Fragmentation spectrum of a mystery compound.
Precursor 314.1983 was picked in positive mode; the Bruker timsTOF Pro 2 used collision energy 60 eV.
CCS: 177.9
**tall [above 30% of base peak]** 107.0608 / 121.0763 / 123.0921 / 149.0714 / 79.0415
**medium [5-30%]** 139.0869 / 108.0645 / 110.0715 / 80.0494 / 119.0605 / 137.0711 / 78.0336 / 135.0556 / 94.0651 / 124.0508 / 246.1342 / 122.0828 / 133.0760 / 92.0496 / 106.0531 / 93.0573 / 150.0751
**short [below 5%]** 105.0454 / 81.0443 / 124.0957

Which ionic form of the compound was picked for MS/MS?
[M+H]+
What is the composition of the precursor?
C17H24N5O+
Molecular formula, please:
C17H23N5O
Which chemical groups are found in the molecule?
amide, aniline nitrogen, pyridine, pyrazole
Top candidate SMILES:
c1(N(C)C)ccncc1C(=O)Nc1cnn(C2CCCC2)c1C
